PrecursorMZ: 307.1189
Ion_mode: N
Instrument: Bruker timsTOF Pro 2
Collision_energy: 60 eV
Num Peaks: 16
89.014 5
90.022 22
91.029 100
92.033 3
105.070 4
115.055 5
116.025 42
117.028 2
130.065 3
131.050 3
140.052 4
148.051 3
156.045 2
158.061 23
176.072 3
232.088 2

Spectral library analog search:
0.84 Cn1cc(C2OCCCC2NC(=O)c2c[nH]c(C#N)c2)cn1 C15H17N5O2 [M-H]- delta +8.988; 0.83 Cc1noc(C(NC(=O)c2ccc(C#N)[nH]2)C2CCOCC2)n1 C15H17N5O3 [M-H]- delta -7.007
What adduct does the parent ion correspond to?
[M-H]-
Formulas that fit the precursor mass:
C13H21FO7 (-3.1 ppm), C17H16N4O2 (-3.7 ppm), C10H21N4O5P (+4.0 ppm), C9H17FN6O5 (+5.6 ppm), C10H16N10S (-6.0 ppm); 36 CHNOPSFCl formulas within 10 ppm
State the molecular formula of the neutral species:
C17H16N4O2
Top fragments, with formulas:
158.061 C10H8NO-; 116.025 C6H2N3-; 91.029 C5H3N2-
Which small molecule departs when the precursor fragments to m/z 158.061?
C7H7N3O
What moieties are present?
amide, nitrile, benzene ring
Inferred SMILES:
c1ccc2c(c1)CN(C(=O)c1cc(C#N)c[nH]1)C(C(=O)NC)C2
